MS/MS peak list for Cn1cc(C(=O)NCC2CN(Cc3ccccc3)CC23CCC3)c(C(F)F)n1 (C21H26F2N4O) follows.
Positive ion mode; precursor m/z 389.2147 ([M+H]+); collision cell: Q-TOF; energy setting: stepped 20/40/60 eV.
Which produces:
389.216:1.00 "C21H27F2N4O+"
91.055:0.66 "C7H7+"
159.037:0.20 "C6H5F2N2O+"
122.097:0.07 "C8H12N+"
94.066:0.03 "C6H8N+"
214.160:0.02 "C15H20N+"
CCS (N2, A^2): 191.4
